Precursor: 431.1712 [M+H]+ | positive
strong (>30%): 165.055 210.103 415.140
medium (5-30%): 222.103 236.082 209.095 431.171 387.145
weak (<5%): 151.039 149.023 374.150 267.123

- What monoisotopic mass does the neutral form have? 430.1641
- Identify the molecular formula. C24H22N4O4
- Write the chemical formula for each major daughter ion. 415.140 C23H19N4O4+, 236.082 C14H10N3O+, 222.103 C14H12N3+, 210.103 C13H12N3+, 165.055 C9H9O3+
- In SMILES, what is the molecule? n1(-c2ccc(NC(=O)CNC(=O)c3ccc(OC)c(OC)c3)cc2)cnc2ccccc21
- MS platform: Orbitrap ID-X
- CE: NCE 45%
